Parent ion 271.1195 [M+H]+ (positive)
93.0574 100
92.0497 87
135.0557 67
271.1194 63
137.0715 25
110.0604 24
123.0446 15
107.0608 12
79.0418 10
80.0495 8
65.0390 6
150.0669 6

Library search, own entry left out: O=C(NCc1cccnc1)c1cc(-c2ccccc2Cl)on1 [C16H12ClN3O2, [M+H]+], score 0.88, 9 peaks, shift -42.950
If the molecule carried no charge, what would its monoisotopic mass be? 270.1117
Predicted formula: C14H14N4O2
What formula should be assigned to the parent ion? C14H15N4O2+
Output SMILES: Cc1cc(-c2nnc(NCc3cccnc3)o2)c(C)o1
Instrument: Bruker timsTOF Pro 2
CE: 20/40/60 eV combined
Collision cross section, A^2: 172.1
